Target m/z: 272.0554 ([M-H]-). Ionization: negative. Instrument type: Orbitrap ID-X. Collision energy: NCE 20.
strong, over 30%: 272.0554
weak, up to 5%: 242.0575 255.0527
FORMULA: C14H11NO5
PRECURSOR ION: C14H10NO5-
CLASS: Benzene and substituted derivatives / Benzophenones
NAME: Tolcapone
SMILES: Cc1ccc(C(=O)c2cc(O)c(O)c([N+](=O)[O-])c2)cc1
